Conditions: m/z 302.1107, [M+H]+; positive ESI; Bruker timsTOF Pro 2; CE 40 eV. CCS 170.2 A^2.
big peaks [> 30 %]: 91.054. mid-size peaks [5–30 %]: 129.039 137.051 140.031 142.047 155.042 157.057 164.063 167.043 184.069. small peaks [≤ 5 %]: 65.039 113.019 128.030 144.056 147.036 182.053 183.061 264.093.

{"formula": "C16H13F2N3O", "smiles": "Fc1ccc(NCc2noc(Cc3ccccc3)n2)cc1F", "name": "N-[(5-benzyl-1,2,4-oxadiazol-3-yl)methyl]-3,4-difluoroaniline"}
